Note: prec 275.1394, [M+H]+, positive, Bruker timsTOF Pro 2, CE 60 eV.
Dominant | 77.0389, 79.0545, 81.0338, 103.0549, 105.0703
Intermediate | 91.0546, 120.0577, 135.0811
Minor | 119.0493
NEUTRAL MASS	274.1317
DIAGNOSTIC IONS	91.0546 = benzyl/tropylium, 77.0389 = phenyl
FORMULA	C15H18N2O3
GROUPS	methoxy; urea; benzene ring; furan
SMILES	COc1ccccc1CCNC(=O)NCc1ccco1
